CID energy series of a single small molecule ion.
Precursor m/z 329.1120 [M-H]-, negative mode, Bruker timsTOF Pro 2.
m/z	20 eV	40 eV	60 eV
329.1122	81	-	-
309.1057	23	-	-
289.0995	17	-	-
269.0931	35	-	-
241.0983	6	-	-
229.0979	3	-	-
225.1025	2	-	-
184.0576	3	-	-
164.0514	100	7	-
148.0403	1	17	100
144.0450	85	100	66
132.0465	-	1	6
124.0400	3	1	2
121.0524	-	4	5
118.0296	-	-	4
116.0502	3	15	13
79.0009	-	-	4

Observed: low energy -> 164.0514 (C9H7FNO-) base peak; high energy -> 148.0403 (C8H6NO2-) base peak.
FORMULA: C15H17F3N2O3
SMILES: Cc1ccc(NC(=O)C2CC(=O)N(C)C2)c(OCC(F)(F)F)c1
